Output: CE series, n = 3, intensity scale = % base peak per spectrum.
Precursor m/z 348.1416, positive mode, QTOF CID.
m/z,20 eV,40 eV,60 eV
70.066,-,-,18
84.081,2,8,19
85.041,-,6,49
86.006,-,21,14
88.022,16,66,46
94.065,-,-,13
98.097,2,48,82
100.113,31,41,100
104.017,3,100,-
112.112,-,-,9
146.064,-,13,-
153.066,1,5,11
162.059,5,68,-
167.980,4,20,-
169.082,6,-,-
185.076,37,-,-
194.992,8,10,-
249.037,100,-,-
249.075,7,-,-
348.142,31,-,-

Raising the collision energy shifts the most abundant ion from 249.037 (C8H13N2O3S2+) to 100.113 (C6H14N+).
Question: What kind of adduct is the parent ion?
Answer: [M+H]+
Question: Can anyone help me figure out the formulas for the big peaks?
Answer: 249.037 C8H13N2O3S2+, 185.076 C8H13N2OS+, 162.059 C6H12NO2S+, 146.064 C6H12NOS+, 104.017 C3H6NOS+, 100.113 C6H14N+, 98.097 C6H12N+, 94.065 C6H8N+
Question: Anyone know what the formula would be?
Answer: C14H25N3O3S2
Question: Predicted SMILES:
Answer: O=C(NCC1CC1)C1CSCN1S(=O)(=O)N1CCCCCC1
